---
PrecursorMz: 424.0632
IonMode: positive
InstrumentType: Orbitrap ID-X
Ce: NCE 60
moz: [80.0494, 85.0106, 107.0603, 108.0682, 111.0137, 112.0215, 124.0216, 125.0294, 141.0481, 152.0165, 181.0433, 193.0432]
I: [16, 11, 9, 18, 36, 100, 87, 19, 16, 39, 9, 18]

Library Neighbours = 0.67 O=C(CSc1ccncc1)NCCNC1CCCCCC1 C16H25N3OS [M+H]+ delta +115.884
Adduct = [M+H]+
Neutral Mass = 423.0559
Formula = C17H17N3O6S2
Class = Carboxylic acids and derivatives / Amino acids, peptides, and analogues
Smiles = CC(=O)OCC1=C(C(=O)O)N2C(=O)C(NC(=O)CSc3ccncc3)C2SC1
Name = cephapirin
